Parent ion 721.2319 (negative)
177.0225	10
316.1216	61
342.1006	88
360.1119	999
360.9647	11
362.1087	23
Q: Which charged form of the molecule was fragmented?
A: [2M-H]-
Q: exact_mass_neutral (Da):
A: 361.1193
Q: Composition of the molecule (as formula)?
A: C18H20ClN3O3
Q: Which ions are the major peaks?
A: 360.1119 C18H19ClN3O3-, 342.1006 C18H17ClN3O2-, 316.1216 C17H19ClN3O-
Q: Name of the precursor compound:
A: 3-{1-[5-(4-chlorophenyl)-1H-pyrazole-3-carbonyl]piperidin-3-yl}propanoic acid
Q: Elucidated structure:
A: C1CCN(C(=O)c2cc(-c3ccc(Cl)cc3)[nH]n2)CC1CCC(=O)O
Q: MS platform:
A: Bruker timsTOF Pro 2
Q: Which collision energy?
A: 20/40/60 eV combined
Q: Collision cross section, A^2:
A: 254.9
